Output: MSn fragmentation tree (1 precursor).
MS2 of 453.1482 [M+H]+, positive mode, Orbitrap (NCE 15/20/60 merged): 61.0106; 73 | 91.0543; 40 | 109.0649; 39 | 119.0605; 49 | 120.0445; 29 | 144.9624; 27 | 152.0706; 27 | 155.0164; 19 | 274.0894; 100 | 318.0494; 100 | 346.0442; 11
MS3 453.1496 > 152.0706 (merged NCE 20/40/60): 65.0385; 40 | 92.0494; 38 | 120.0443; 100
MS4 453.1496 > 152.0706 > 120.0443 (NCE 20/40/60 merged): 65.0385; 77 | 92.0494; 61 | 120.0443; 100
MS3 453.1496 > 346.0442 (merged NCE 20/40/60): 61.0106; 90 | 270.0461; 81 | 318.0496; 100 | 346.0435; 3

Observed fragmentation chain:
C24H25N2O5S+ -(C16H15NO3S)-> C8H10NO2+ -(CH4O)-> C7H6NO+
formula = C24H24N2O5S
smiles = COC(=O)c1ccccc1NC(=O)C(Cc1ccccc1)NS(=O)(=O)c1ccc(C)cc1
